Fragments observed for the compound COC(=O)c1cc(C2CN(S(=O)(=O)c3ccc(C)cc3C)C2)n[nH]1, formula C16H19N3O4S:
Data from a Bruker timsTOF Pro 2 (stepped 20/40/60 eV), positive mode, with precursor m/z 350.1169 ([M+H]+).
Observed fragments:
77.0391[0.166]
79.0547[0.156]
94.0530[0.038]
103.0546[0.123]
105.0703[0.768]
120.0559[0.028]
121.0401[0.214]
133.0400[0.099]
148.0510[0.035]
153.0661[0.047]
165.0665[0.032]
169.0319[0.130]
212.0129[0.038]
318.0915[1.000]
336.1012[0.070]
350.1173[0.216]
